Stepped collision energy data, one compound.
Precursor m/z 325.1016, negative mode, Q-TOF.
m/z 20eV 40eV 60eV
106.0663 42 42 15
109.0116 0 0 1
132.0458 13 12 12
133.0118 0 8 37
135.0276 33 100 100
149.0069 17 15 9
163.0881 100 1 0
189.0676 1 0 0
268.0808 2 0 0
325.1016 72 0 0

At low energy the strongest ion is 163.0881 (C9H11N2O-), but at high energy 135.0276 (C8H7S-) outgrows it.
adduct: [M-H]-
formula: C18H18N2O2S
smiles: CNC(=O)Cc1ccccc1NC(=O)C1CSc2ccccc21
